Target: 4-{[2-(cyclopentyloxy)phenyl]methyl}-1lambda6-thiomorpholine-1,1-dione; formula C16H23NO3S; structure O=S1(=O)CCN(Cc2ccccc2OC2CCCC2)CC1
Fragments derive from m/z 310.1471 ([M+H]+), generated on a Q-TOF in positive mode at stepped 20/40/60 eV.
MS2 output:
# S (above 30% of base peak)
107.050 [C7H7O+]
# M (5-30%)
77.039 [C6H5+],79.055 [C6H7+],175.113 [C12H15O+]
Ion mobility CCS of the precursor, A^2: 170.7
